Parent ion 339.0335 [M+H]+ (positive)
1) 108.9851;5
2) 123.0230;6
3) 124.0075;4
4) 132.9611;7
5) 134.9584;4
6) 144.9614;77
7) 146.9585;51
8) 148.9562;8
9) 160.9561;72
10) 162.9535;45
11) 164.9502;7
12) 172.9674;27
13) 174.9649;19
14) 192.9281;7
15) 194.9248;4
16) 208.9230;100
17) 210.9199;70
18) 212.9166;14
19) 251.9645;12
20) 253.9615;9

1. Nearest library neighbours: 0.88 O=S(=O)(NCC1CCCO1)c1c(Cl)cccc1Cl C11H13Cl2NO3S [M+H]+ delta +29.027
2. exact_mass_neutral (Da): 338.0259
3. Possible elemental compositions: C12H16Cl2N2O3S (+1.0 ppm), C10H14F4O4S2 (-2.2 ppm), C8H9ClF2N8OS (-4.3 ppm); 126 CHNOPSFCl formulas within 10 ppm
4. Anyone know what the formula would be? C12H16Cl2N2O3S
5. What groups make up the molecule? amide; sulfonamide; benzene ring; aryl chloride
6. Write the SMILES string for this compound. CC(C)NC(=O)C(C)NS(=O)(=O)c1c(Cl)cccc1Cl
7. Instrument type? Bruker timsTOF Pro 2
8. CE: 40 eV
9. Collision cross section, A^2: 169.9
